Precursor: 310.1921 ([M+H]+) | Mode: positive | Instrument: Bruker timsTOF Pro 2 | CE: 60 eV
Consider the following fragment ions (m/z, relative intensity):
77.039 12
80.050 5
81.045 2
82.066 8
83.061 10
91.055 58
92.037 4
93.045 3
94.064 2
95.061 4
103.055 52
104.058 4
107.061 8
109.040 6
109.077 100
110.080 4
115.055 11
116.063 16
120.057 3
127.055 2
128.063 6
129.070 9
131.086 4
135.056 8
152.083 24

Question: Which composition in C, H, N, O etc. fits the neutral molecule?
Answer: C19H23N3O
Question: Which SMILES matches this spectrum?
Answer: Cn1ncc(C2CCC2)c1C(=O)NCC1(c2ccccc2)CC1
